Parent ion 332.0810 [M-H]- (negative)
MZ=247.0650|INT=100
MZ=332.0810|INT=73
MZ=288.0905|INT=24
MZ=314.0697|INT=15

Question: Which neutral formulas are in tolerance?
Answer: C16H16ClN3O3 (+0.8 ppm), C12H17F2N5S2 (-3.2 ppm), C11H25Cl2N3S2 (+4.7 ppm); 72 CHNOPSFCl formulas within 10 ppm
Question: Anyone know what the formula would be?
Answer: C16H16ClN3O3
Question: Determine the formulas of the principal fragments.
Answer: 314.0697 C16H13ClN3O2-, 288.0905 C15H15ClN3O-, 247.0650 C13H12ClN2O-
Question: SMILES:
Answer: c1c(C(=O)N2CCCC2C(=O)O)c(C)nn1-c1ccc(Cl)cc1
Question: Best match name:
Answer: (2R)-1-[1-(4-chlorophenyl)-3-methyl-1H-pyrazole-4-carbonyl]pyrrolidine-2-carboxylic acid
Question: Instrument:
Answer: Bruker timsTOF Pro 2
Question: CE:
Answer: 20 eV
Question: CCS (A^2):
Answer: 180.4
